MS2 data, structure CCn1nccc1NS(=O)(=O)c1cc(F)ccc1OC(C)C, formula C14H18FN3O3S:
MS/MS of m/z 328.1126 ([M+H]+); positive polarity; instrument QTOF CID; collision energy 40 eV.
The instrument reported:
mz,intensity,formula
83.048,47,
84.056,26,C3H6N3+
112.087,100,C5H10N3+
217.046,3,
CCS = 172.4
